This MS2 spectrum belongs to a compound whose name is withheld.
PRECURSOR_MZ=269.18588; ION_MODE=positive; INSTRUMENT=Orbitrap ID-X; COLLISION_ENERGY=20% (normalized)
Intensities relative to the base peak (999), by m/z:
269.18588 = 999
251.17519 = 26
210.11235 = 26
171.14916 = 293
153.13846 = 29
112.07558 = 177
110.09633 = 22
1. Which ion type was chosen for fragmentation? [M+H]+
2. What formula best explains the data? C14H24N2O3
3. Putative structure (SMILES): CCCNC(=O)C1CCN(C(=O)C2CCOC2)CC1
